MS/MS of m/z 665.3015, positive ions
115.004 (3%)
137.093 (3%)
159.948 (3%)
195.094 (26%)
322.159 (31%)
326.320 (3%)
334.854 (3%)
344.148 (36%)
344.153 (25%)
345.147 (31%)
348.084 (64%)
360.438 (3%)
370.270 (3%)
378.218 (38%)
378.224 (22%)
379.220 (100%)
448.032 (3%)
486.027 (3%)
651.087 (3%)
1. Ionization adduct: [2M+Na]+
2. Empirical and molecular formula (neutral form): C17H23NO5
3. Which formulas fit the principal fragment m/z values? 344.148 C17H23NNaO5+
4. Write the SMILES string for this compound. COc1cccc(COC(C)C(=O)N2CCC(C(=O)O)CC2)c1
5. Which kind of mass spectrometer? Bruker timsTOF Pro 2
6. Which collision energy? 40 eV
7. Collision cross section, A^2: 246.7
